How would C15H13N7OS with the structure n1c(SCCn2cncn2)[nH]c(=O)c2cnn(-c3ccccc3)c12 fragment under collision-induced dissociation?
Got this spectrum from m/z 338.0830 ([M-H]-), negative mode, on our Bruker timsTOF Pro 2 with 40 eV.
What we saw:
m/z,int,label
68.026,1000,C2H2N3-
141.046,105,
143.061,69,
168.056,95,
211.061,280,C11H7N4O-
243.035,988,C11H7N4OS-
244.032,25,
269.050,591,C13H9N4OS-
CCS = 178.4
